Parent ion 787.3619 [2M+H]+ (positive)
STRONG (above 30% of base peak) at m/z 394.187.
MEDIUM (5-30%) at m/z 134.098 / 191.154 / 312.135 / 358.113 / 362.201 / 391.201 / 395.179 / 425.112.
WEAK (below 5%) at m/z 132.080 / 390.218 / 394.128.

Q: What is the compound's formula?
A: C19H22F3N5O
Q: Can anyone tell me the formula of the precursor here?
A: C38H45F6N10O2+
Q: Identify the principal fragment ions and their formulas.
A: 191.154 C12H19N2+; 132.080 C9H10N+
Q: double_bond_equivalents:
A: 10
Q: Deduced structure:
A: O=C(c1nnn(C2CC2)c1C(F)(F)F)N1CCN(CCc2ccccc2)CC1
Q: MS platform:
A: Bruker timsTOF Pro 2
Q: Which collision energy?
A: stepped 20/40/60 eV
Q: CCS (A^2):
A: 275.0
